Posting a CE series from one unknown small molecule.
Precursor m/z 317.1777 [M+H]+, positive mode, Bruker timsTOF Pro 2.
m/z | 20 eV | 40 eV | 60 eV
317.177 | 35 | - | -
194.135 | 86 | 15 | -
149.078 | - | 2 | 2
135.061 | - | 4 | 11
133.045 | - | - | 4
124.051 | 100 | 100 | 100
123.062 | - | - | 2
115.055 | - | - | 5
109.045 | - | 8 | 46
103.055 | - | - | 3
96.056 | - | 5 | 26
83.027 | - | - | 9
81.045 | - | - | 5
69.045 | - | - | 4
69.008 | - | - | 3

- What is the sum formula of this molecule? C17H21FN4O
- Structure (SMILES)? Cn1nccc1NC(=O)N1CCC(Cc2cccc(F)c2)CC1
